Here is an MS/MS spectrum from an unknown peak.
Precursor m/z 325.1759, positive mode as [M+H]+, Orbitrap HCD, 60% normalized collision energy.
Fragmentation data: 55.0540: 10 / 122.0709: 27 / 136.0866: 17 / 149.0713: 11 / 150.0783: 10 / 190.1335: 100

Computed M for [M+H]+: 325.1759 - 1.0073 = 324.1686
Neutral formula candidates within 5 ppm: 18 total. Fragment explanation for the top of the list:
C12H20F4N6 +0.2 ppm, 31%
C16H24N2O5 +0.3 ppm, 18%
C10H25N6O4P +3.5 ppm, 69%
C17H20N6O -3.8 ppm, 100%
C9H22ClFN10 -4.7 ppm, 75%
Of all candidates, C17H20N6O explains the product ions best (-3.8 ppm, RDBE 11).
Assigned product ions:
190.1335 C11H16N3+, loss of C6H5N3O
136.0866 C7H10N3+, loss of C10H11N3O
122.0709 C6H8N3+, loss of C11H13N3O
55.0540 C4H7+, loss of C13H14N6O
Identified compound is 2-[4-({imidazo[1,2-b]pyridazin-6-yloxy}methyl)piperidin-1-yl]-5-methylpyrimidine; C17H20N6O; C(Oc1ccc2nccn2n1)C1CCN(c2ncc(C)cn2)CC1
